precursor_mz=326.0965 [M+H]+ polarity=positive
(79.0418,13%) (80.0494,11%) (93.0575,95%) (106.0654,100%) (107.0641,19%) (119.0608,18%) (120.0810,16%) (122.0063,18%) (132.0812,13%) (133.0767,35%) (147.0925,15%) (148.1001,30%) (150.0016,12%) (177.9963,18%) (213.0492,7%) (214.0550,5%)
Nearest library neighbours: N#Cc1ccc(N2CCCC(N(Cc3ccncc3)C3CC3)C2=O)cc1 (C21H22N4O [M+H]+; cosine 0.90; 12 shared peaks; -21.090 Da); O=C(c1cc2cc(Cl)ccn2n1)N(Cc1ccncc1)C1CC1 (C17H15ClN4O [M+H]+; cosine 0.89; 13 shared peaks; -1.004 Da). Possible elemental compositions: C14H16FN3O3S (-1.3 ppm), C17H15N3O2S (+2.2 ppm), C9H20ClN7S2 (-5.5 ppm), C11H17ClF5NO2 (+7.5 ppm); 66 CHNOPSFCl formulas within 10 ppm. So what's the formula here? C17H15N3O2S. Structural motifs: amide; pyridine; thiophene. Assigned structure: O=C(c1ncoc1-c1cccs1)N(Cc1ccncc1)C1CC1. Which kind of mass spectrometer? Bruker timsTOF Pro 2. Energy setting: 40 eV. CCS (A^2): 178.8.
